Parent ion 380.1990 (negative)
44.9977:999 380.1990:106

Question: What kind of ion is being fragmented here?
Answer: [M+HCOO]-
Question: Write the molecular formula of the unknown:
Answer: C18H26FN3O2
Question: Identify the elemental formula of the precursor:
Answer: C19H27FN3O4-
Question: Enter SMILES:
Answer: CCC(CC)NC(=O)NCC1CC(=O)N(Cc2ccc(F)cc2)C1
Question: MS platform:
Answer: Orbitrap ID-X
Question: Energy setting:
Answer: stepped or merged NCE 15/20/60
